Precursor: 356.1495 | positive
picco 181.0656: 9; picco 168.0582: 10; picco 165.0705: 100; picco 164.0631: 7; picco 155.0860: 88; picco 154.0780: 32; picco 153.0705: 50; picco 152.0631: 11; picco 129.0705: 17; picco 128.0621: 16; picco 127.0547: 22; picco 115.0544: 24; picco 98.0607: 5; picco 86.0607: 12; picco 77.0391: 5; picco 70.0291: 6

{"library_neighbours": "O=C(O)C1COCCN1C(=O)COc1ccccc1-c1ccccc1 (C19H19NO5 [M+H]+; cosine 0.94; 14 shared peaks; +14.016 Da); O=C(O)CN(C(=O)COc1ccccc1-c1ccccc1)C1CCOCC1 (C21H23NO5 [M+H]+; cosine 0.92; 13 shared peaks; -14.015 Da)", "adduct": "[M+H]+", "formula": "C20H21NO5", "fragments": "181.0656 C13H9O+; 168.0582 C12H8O+; 165.0705 C13H9+; 155.0860 C12H11+; 154.0780 C12H10+; 153.0705 C12H9+; 152.0631 C12H8+; 86.0607 C4H8NO+", "diagnostic_ions": "77.0391 = phenyl", "groups": "carboxylic acid; amide; benzene ring; morpholine", "smiles": "O=C(O)CC1COCCN1C(=O)COc1ccccc1-c1ccccc1", "instrument": "Bruker timsTOF Pro 2", "collision_energy": "60 eV", "ccs": "180.7"}
